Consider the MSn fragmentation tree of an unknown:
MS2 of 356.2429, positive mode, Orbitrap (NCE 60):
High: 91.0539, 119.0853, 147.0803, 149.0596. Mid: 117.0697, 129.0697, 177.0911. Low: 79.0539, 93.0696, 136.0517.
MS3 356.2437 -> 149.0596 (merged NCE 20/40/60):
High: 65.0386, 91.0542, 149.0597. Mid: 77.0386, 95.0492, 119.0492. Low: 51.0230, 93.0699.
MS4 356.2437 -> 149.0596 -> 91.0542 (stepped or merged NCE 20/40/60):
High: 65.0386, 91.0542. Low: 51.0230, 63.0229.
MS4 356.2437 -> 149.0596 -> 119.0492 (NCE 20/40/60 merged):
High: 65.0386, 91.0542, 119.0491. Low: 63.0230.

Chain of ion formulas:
C19H34NO5+ -(C10H25NO3)-> C9H9O2+ -(C2H2O2)-> C7H7+
C19H34NO5+ -(C10H25NO3)-> C9H9O2+ -(CH2O)-> C8H7O+
Q: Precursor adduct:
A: [M+NH4]+
Q: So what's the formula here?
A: C19H30O5
Q: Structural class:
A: Benzodioxoles
Q: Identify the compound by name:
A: Piperonyl butoxide
Q: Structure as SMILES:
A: CCCCOCCOCCOCc1cc2c(cc1CCC)OCO2
